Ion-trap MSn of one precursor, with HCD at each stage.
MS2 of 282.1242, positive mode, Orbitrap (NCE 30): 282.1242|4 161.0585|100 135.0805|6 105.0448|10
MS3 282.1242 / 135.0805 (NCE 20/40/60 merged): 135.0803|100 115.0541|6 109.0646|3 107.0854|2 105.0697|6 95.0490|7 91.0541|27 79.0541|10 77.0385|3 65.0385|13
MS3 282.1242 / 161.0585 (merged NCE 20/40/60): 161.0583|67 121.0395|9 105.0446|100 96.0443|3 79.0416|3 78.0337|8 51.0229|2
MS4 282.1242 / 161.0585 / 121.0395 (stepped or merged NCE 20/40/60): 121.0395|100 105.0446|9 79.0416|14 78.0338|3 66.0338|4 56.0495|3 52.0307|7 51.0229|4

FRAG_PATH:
C16H16N3O2+, minus C7H5N3O gives C9H11O+
C16H16N3O2+, minus C8H9O gives C8H7N3O+, minus C2H2N gives C6H5N2O+
Adduct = [M+H]+
Formula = C16H15N3O2
Smiles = Cc1cc(C)cc(OCc2nc(-c3cccnc3)no2)c1
